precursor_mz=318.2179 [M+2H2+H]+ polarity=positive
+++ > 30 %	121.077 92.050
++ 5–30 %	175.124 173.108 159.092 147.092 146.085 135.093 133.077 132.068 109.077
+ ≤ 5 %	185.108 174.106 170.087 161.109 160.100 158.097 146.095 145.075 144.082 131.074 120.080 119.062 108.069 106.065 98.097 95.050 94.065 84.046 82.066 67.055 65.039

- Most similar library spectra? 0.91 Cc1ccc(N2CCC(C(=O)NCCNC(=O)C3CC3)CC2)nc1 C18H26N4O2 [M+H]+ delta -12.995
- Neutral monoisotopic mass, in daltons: 313.1790
- What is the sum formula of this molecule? C18H23N3O2
- Which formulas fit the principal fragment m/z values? 147.092 C9H11N2+, 121.077 C7H9N2+, 92.050 C6H6N+
- Index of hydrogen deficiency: 9
- Connectivity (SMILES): C(=O)(Cc1cccnc1)N1CCC2C(CCC(=O)N2C2CC2)C1
- Instrument: Bruker timsTOF Pro 2
- Collision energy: 60 eV
- CCS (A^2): 180.4
